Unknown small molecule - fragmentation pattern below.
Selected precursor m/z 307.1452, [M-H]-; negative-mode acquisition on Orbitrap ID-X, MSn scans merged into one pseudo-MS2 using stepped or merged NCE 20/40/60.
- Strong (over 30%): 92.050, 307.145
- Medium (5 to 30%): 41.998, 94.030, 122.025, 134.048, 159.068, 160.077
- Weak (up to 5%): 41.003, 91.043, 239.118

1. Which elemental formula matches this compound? C19H20N2O2
2. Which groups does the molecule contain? amide, benzene ring
3. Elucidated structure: CC(NC(=O)c1ccc(NC(=O)C2CC2)cc1)c1ccccc1
